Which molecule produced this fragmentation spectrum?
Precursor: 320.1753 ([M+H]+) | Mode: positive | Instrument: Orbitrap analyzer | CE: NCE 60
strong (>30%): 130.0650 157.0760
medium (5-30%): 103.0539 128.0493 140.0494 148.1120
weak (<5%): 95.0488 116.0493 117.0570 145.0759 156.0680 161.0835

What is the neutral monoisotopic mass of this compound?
319.1685
Any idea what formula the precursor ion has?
C20H22N3O+
List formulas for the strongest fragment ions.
157.0760 C10H9N2+; 156.0680 C10H8N2+; 148.1120 C10H14N+; 140.0494 C10H6N+; 130.0650 C9H8N+; 128.0493 C9H6N+; 117.0570 C8H7N+; 103.0539 C8H7+
m/z 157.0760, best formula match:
C10H9N2+
From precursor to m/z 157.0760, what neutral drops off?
C10H13NO
Suggest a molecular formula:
C20H21N3O
IHD?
12
Groups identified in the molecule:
amide; benzene ring; pyrazole
Q: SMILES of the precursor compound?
Cc1cc(C)c(NC(=O)Cn2ccc(-c3ccccc3)n2)c(C)c1
Name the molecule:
N-mesityl-2-(3-phenyl-1H-pyrazol-1-yl)acetamide
